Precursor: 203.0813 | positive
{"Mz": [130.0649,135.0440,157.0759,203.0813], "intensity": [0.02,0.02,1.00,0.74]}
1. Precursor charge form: [M+H]+
2. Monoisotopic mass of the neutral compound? 202.0742
3. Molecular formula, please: C11H10N2O2
4. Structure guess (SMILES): c1(-c2ccn(CC(=O)O)n2)ccccc1
5. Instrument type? Orbitrap ID-X
6. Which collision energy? NCE 20%
